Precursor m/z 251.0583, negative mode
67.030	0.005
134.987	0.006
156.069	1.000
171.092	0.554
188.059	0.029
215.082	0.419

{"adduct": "[M+Cl]-", "formula": "C12H12N2O2", "fragments": "215.082 C12H11N2O2-, 171.092 C11H11N2-, 156.069 C10H8N2-", "groups": "carboxylic acid; benzene ring; imidazole", "smiles": "C(=O)(O)c1nc(-c2ccccc2)[nH]c1CC", "name": "5-ethyl-2-phenyl-1H-imidazole-4-carboxylic acid", "instrument": "Orbitrap ID-X, MSn scans merged into one pseudo-MS2", "collision_energy": "NCE 15/20/40/60 merged"}
